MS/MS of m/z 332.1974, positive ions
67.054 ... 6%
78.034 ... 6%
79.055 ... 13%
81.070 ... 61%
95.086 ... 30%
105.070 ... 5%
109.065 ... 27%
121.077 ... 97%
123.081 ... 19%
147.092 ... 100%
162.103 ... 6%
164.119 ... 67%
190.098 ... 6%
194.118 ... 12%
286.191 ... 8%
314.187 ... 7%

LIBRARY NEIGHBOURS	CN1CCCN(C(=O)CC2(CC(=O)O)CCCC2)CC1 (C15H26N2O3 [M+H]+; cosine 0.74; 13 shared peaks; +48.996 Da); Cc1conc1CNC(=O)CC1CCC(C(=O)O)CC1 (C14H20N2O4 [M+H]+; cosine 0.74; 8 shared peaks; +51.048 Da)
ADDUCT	[M+H]+
NEUTRAL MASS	331.1896
FORMULA	C18H25N3O3
PRECURSOR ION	C18H26N3O3+
FRAGMENTS	164.119 C9H14N3+, 147.092 C9H11N2+, 121.077 C7H9N2+, 95.086 C7H11+, 81.070 C6H9+
SMILES	C(C(=O)N1CCN(c2ccccn2)CC1)C1(CC(=O)O)CCCC1
NAME	2-(1-{2-oxo-2-[4-(pyridin-2-yl)piperazin-1-yl]ethyl}cyclopentyl)acetic acid
INSTRUMENT	Bruker timsTOF Pro 2
COLLISION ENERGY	40 eV
CCS	174.9
